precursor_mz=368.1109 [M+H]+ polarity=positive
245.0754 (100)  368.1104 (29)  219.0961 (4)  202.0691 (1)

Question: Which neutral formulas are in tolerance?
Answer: C18H16F3NO4 (+1.3 ppm), C16H21N3O3S2 (+3.2 ppm), C15H24Cl2FN3S (-4.3 ppm), C12H19ClFN5O5 (-6.1 ppm), C17H22NO4PS (+7.9 ppm); 112 CHNOPSFCl formulas within 10 ppm
Question: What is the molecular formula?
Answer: C16H21N3O3S2
Question: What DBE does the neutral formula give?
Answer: 8
Question: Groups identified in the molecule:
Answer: sulfone; urea; benzene ring; piperidine; thiazole
Question: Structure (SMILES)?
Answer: CS(=O)(=O)CCNC(=O)N1CCC(c2nc3ccccc3s2)CC1
Question: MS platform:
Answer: Bruker timsTOF Pro 2
Question: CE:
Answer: 20 eV
Question: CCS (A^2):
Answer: 177.8
